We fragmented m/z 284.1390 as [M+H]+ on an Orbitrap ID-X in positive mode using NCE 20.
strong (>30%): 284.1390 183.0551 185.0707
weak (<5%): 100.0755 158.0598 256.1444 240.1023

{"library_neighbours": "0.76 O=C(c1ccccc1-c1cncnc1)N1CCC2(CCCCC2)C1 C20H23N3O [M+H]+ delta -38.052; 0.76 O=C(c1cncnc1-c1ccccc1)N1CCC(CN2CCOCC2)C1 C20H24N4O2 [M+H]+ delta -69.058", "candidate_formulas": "C13H21ClF3N (+0.9 ppm), C8H21N5O4S (+1.1 ppm), C16H17N3O2 (-1.2 ppm), C8H19ClFN7O (-2.3 ppm); 11 CHNOPSFCl formulas within 5 ppm", "formula": "C16H17N3O2", "precursor_ion": "C16H18N3O2+", "smiles": "CC1CN(C(=O)c2cncnc2-c2ccccc2)CCO1"}
